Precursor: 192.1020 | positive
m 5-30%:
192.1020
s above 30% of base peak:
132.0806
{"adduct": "[M+H]+", "candidate_formulas": "C11H13NO2 (+0.5 ppm), C6H14ClN5 (+5.0 ppm)", "formula": "C11H13NO2", "neutral_losses": "C2H4O2 (acetic acid) to 132.0806", "smiles": "OC(=O)CC1NCCc2ccccc21", "instrument": "Orbitrap ID-X", "collision_energy": "20% (normalized)"}
